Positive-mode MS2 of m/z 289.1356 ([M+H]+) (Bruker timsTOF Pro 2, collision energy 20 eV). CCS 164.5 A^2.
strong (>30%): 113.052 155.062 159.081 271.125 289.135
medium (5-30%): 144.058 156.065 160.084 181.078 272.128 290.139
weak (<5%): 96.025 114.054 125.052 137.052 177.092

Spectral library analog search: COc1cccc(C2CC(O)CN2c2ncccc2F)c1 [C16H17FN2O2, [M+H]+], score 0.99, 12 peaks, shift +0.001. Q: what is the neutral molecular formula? C16H17FN2O2. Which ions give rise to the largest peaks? 159.081 C11H11O+, 155.062 C7H8FN2O+, 113.052 C5H6FN2+. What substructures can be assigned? alcohol; methoxy; benzene ring; pyridine; pyrrolidine; aryl fluoride. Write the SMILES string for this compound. COc1cccc(C2CC(O)CN2c2ccc(F)cn2)c1.
